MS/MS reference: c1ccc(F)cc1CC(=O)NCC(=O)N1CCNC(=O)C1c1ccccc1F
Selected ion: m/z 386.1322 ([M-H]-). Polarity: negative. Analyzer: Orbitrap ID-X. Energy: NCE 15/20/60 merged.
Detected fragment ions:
41.9982|100
109.0457|10
135.0250|9
148.0566|3
192.0465|39
207.0938|9
233.0731|19
343.1264|12
